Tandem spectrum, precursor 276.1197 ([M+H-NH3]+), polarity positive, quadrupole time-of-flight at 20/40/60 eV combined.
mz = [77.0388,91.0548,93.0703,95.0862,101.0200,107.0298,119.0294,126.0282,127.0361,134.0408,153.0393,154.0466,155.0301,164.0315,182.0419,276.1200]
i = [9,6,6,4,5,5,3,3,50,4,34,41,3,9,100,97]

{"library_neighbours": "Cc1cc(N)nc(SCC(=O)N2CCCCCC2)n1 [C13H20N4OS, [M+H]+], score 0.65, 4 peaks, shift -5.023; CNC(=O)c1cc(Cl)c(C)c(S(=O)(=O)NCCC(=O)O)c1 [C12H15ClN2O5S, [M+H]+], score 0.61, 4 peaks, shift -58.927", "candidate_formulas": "C8H20ClF3N6 (-0.1 ppm), C16H18F2N2O (+0.9 ppm), C10H20N4O6 (+2.4 ppm), C12H25N2O2PS (+5.3 ppm), C6H19F3N8S (-5.4 ppm); 23 CHNOPSFCl formulas within 10 ppm", "formula": "C16H18F2N2O", "fragments": "182.0419 C9H6F2NO+, 154.0466 C8H6F2N+, 127.0361 C7H5F2+", "smiles": "NC1CC2CC(C(=O)N3Cc4cc(F)c(F)cc4C3)CC12"}
